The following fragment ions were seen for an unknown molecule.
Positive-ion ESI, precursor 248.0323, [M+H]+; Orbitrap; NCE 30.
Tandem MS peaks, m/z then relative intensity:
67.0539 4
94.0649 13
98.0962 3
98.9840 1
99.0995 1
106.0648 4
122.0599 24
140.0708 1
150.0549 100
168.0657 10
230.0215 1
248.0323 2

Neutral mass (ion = [M+H]+): 248.0323 - 1.0073 = 247.0250 Da.
There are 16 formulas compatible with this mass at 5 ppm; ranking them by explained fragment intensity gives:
C9H10ClNO5 +1.1 ppm, 98%
C8H10NO6P +1.8 ppm, 98%
C8H10FN3OS2 +0.4 ppm, 28%
C6H12F2NO3PS +2.7 ppm, 19%
Fragments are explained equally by C8H10NO6P and C9H10ClNO5; identified formula C8H10NO6P (+1.8 ppm, RDBE 5).
With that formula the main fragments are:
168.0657 C8H10NO3+, loss of metaphosphoric acid (HO3P)
150.0549 C8H8NO2+, loss of phosphoric acid (H3O4P)
122.0599 C7H8NO+, loss of CH3O5P
106.0648 C7H8N+, loss of CH3O6P
94.0649 C6H8N+, loss of C2H3O6P
Cleavage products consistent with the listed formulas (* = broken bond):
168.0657 *OCc1cnc(C)c(O)c1C=O
150.0549 *Cc1cnc(C)c(O)c1C=O
122.0599 *Cc1cnc(C)c(O)c1*
Conclusion: pyridoxal phosphate, C8H10NO6P, Cc1ncc(COP(=O)(O)O)c(C=O)c1O.
Structural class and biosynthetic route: Alkaloids > Nicotinic acid alkaloids > Pyridine alkaloids
